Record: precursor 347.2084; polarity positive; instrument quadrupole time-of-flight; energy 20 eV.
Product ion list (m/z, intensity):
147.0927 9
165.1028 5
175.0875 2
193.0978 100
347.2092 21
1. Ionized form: [M+H]+
2. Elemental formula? C18H26N4O3
3. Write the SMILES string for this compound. CN1CC2C(CCCN2C(=O)c2cn(C)nc2C2CCOCC2)C1=O
